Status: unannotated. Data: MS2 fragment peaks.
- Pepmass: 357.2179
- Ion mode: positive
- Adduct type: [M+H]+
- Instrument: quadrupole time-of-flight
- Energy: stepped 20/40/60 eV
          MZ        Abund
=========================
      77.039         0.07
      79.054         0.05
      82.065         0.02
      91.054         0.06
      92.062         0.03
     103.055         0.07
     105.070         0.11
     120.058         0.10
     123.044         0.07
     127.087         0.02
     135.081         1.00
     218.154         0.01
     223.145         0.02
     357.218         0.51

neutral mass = 356.2100
precursor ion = C21H29N2O3+
diagnostic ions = 91.054 = benzyl/tropylium; 77.039 = phenyl
formula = C21H28N2O3
groups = amide; methoxy; tertiary amine; benzene ring; piperidine; furan
smiles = COc1cc(CN2CCC(NC(=O)c3cc(C)oc3C)CC2)ccc1C
